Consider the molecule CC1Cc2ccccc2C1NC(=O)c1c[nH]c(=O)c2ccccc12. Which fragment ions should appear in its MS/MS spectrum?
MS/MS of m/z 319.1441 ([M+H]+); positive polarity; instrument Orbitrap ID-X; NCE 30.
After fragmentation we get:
abundant (above 30% of base peak) | 131.0854 [C10H11+] / 189.0659 [C10H9N2O2+]
less abundant (5-30%) | 172.0394 [C10H6NO2+] / 319.1439 [C20H19N2O2+]
low abundance (below 5%) | 136.0505 / 146.0599 [C9H8NO+]
